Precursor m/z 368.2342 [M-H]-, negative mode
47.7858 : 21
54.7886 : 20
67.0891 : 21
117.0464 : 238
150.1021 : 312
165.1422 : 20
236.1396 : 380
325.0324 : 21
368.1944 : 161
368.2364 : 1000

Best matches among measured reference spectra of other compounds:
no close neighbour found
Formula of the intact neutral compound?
C22H31N3O2
What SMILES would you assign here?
O=C(CCc1c[nH]c2ccccc12)NCC1(N2CCOCC2)CCCCC1
MS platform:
Bruker timsTOF Pro 2
Energy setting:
20/40/60 eV combined
Collision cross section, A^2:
196.5
